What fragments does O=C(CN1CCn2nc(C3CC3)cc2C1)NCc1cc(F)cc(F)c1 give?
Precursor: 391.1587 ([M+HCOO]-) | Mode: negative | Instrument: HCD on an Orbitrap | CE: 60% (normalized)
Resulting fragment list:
Intense [> 30 %]:
44.998; 113.020 [C6H3F2-]
Moderate [5–30 %]:
93.014 [C6H2F-]; 121.077 [C7H9N2-]; 168.026; 184.057; 225.084 [C11H11F2N2O-]
Faint [≤ 5 %]:
41.998 [CNO-]; 82.029 [C4H4NO-]; 127.036 [C7H5F2-]; 138.016; 140.031 [C7H4F2N-]; 155.031 [C8H5F2O-]
